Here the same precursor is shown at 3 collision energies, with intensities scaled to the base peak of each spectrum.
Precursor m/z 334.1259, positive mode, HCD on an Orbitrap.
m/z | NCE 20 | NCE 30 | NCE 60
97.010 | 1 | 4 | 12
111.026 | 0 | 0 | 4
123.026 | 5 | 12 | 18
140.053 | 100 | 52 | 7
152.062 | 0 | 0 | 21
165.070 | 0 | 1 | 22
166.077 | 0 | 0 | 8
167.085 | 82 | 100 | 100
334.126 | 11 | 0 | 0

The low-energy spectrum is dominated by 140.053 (C7H10NS+), the high-energy spectrum by 167.085 (C13H11+).
- Which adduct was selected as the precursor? [M+H-H2O]+
- Fragmentation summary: 167.085 C13H11+, 165.070 C13H9+, 140.053 C7H10NS+, 123.026 C7H7S+, 97.010 C5H5S+
- Formula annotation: C21H21NO2S
- Predicted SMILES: c1cccc(C(C(=O)NCC(O)c2sccc2C)c2ccccc2)c1
